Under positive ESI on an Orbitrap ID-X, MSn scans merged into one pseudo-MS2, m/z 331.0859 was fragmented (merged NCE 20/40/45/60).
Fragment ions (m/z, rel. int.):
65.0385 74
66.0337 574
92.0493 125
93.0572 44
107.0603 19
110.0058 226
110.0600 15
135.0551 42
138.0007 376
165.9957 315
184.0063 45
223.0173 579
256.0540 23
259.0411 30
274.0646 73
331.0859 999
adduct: [M+H]+
candidate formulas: C15H14N4O3S (-0.1 ppm), C14H18O7S (+3.9 ppm), C8H17ClFN6O3P (+4.2 ppm); 39 CHNOPSFCl formulas within 5 ppm
formula: C15H14N4O3S
fragments: 223.0173 C9H7N2O3S+; 165.9957 C7H4NO2S+; 135.0551 C7H7N2O+; 93.0572 C6H7N+; 92.0493 C6H6N+
smiles: Cn1c(=O)c2cc(C(=O)NCc3cccnc3)sc2n(C)c1=O
name: 1,3-dimethyl-2,4-dioxo-N-(pyridin-3-ylmethyl)-1,2,3,4-tetrahydrothieno[2,3-d]pyrimidine-6-carboxamide
